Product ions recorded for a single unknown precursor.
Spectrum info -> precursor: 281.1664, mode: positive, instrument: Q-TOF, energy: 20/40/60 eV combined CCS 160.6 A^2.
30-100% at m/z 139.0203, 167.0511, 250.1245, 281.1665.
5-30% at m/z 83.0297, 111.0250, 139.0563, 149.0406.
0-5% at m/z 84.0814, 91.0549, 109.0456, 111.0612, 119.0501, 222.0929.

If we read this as [M+H]+, the neutral should be 281.1664 - 1.0073 = 280.1591 Da.
Note: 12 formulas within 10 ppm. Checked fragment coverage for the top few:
C8H21FN8S -1.0 ppm, 81%
C15H21FN2O2 +1.5 ppm, 100%
C10H22ClFN6 +4.5 ppm, 90%
C18H20N2O +5.6 ppm, 91%
C15H21FN2O2 accounts for m/z 83.0297 as C5H4F+, something the runner-up C18H20N2O cannot do.
Formula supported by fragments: C15H21FN2O2, +1.5 ppm, RDBE 6.
Candidate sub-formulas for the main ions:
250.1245 C14H17FNO2+, loss of methylamine (CH5N)
167.0511 C9H8FO2+, loss of C6H14N2
149.0406 C9H6FO+, loss of C6H16N2O
139.0563 C8H8FO+, loss of C7H14N2O
139.0203 C7H4FO2+, loss of C8H18N2
111.0250 C6H4FO+, loss of C9H18N2O
109.0456 C7H6F+, loss of C8H16N2O2; fluorobenzyl
83.0297 C5H4F+, loss of C10H18N2O2
Result: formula C15H21FN2O2, SMILES CCOc1c(F)cccc1C(=O)N1CCCC(NC)C1
